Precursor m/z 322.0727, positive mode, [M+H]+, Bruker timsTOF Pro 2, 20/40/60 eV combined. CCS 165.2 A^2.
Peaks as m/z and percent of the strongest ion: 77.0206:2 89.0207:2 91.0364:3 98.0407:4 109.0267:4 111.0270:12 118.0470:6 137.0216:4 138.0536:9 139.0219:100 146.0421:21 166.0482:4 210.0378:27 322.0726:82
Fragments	210.0378 C7H7F3NO3+, 166.0482 C6H7F3NO+, 138.0536 C5H7F3N+, 137.0216 C5H4F3O+, 118.0470 C5H6F2N+, 109.0267 C4H4F3+
Formula	C13H14F3NO3S
Smiles	s1cc(C(=O)N2CCC(C(=O)O)(C(F)(F)F)C2)c(C)c1C
